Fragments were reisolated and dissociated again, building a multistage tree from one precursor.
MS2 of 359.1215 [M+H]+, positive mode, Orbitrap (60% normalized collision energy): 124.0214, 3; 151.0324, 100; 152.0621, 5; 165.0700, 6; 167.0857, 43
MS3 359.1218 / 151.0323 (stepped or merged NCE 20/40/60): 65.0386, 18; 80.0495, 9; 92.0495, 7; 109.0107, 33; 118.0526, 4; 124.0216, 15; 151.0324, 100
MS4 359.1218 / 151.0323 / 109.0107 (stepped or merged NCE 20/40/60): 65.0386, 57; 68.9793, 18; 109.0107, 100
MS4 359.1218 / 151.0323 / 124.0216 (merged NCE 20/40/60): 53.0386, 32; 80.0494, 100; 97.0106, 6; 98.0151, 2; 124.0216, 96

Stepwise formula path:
C22H19N2OS+, minus C15H12O gives C7H7N2S+, minus CH2N2 gives C6H5S+
C22H19N2OS+, minus C15H12O gives C7H7N2S+, minus CHN gives C6H6NS+
{"formula": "C22H18N2OS", "class": "Benzenoids > Benzene and substituted derivatives > Diphenylmethanes", "smiles": "O=C(CC(c1ccccc1)c1ccccc1)Nc1nc2ccccc2s1", "name": "IGS-1.76"}
